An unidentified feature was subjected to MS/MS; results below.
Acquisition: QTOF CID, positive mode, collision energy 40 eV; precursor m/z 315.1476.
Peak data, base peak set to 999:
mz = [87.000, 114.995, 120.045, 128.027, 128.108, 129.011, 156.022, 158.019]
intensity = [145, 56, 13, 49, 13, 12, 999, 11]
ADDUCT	[M+H]+
NEUTRAL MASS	314.1397
PRECURSOR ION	C15H24ClN2O3+
FORMULA	C15H23ClN2O3
SMILES	COc1ncc(CN2CC(C)(CO)C(C)(CO)C2)cc1Cl
